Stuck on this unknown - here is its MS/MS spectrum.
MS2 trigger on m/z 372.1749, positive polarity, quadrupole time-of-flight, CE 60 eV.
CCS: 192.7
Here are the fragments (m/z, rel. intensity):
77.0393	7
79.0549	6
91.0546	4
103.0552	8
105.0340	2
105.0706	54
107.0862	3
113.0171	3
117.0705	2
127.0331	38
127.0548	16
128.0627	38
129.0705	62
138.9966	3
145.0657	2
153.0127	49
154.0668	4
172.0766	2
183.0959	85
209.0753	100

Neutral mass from [M+H]+: 372.1749 - 1.0073 = 371.1676 Da.
68 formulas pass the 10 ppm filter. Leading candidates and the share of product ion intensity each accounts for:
C17H26FN3O3S -0.7 ppm, 98%
C20H25N3O2S +2.4 ppm, 98%
C15H26ClN7S +4.7 ppm, 97%
Parsimony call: C20H25N3O2S (+2.4 ppm, RDBE 10) beats C17H26FN3O3S, which covers the fragments equally but needs more heteroatom kinds.
Can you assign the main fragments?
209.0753 C10H13N2OS+, loss of C10H13NO
183.0959 C9H15N2S+, loss of C11H11NO2
153.0127 C6H5N2OS+, loss of C14H21NO
129.0705 C10H9+, loss of C10H17N3O2S
128.0627 C10H8+, loss of C10H18N3O2S
127.0548 C10H7+, loss of C10H19N3O2S
127.0331 C5H7N2S+, loss of C15H19NO2
105.0706 C8H9+, loss of C12H17N3O2S
103.0552 C8H7+, loss of C12H19N3O2S
The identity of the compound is CC1(C)CCc2nc(NC(=O)N3CC(O)CC3c3ccccc3)sc2C1, formula C20H25N3O2S.
